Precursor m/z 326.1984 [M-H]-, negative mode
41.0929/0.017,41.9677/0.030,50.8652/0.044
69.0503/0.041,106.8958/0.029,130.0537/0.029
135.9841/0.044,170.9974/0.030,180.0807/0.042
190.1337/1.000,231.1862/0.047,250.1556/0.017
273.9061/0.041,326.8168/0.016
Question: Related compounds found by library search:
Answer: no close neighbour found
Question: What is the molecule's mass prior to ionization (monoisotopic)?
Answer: 327.2059
Question: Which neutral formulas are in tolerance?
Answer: C18H25N5O (-0.7 ppm), C15H31F2NO2S (+4.0 ppm), C11H30N5O4P (+6.5 ppm); 18 CHNOPSFCl formulas within 10 ppm
Question: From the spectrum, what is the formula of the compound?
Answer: C18H25N5O
Question: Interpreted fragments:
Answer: 190.1337 C11H16N3-
Question: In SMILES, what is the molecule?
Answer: CC(C)c1n[nH]c(C2CN(C(=O)c3ccn(C)c3)CC2C2CC2)n1
Question: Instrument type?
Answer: Bruker timsTOF Pro 2
Question: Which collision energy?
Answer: 40 eV
Question: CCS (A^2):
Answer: 197.2
